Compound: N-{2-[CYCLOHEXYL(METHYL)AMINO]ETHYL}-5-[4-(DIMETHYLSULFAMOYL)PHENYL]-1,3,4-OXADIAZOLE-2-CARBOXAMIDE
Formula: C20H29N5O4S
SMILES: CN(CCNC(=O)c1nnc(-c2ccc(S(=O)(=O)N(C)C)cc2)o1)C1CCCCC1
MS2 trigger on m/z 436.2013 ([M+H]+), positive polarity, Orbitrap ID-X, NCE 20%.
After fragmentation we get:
(436.2013 1000) (183.1492 578) (101.0707 106) (354.1229 43) (323.0805 22).
